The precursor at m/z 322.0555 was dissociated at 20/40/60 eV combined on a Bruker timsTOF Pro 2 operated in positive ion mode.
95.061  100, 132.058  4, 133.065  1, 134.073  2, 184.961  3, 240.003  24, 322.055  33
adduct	[M+H]+
neutral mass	321.0477
formula	C14H16BrN3O
smiles	Cn1ccnc1CN1CCOc2ccc(Br)cc2C1
name	7-bromo-4-[(1-methyl-1H-imidazol-2-yl)methyl]-2,3,4,5-tetrahydro-1,4-benzoxazepine
